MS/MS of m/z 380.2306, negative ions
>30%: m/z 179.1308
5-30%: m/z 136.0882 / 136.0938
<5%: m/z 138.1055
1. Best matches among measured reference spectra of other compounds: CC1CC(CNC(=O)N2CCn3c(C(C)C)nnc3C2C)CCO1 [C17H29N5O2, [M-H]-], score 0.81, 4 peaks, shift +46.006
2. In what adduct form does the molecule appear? [M+HCOO]-
3. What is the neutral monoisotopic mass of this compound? 335.2321
4. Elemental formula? C17H29N5O2
5. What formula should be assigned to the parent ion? C18H30N5O4-
6. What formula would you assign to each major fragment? 179.1308 C9H15N4-; 138.1055 C7H12N3-; 136.0882 C7H10N3-
7. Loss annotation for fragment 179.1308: C9H15NO4
8. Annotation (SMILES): n1nc2n(c1C(C)C)CCN(C(=O)NCC1CC(C)(C)CO1)C2C
9. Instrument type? Bruker timsTOF Pro 2
10. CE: 40 eV
11. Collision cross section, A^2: 198.3
